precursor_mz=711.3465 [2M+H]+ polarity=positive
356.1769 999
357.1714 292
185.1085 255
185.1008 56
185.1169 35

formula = C23H21N3O
fragments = 356.1769 C23H22N3O+; 185.1085 C12H13N2+
smiles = Cc1nn(-c2ccccc2)c(C)c1CNC(=O)c1cccc2ccccc12
instrument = Bruker timsTOF Pro 2
collision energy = 20/40/60 eV combined
